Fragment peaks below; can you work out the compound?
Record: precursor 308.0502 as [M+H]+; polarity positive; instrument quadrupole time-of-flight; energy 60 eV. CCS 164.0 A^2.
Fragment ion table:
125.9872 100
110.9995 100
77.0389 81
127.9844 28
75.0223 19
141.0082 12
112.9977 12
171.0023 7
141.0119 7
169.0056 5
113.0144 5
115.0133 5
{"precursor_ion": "C12H13ClF2NO4+", "formula": "C12H12ClF2NO4", "rdbe": "6", "groups": "carboxylic acid; amide; methoxy; benzene ring; aryl chloride", "smiles": "COc1cc(C(=O)NC(CC(F)F)C(=O)O)ccc1Cl"}
